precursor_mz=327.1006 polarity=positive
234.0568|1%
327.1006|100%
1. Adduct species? [M+H]+
2. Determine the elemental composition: C17H15ClN4O
3. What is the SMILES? OCCNc1nc(-c2ccccc2)nnc1-c1ccc(Cl)cc1
4. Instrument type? Orbitrap ID-X
5. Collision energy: NCE 20%
